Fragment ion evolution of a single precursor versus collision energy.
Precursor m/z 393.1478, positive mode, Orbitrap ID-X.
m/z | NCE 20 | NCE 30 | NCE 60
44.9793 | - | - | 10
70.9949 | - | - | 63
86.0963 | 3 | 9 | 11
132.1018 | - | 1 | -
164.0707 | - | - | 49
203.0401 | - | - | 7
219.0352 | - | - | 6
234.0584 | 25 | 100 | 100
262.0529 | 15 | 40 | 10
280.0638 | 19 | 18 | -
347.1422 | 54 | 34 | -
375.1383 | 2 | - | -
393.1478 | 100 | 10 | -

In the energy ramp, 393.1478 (C19H25N2O5S+) starts as the base peak and 234.0584 (C12H12NO2S+) ends as it.
{"adduct": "[M+H]+", "fragments": "347.1422 C18H23N2O3S+, 262.0529 C13H12NO3S+, 234.0584 C12H12NO2S+, 86.0963 C5H12N+", "formula": "C19H24N2O5S", "smiles": "COc1cccc(-c2nc(CC(=O)NC(CC(C)C)C(=O)O)cs2)c1OC"}
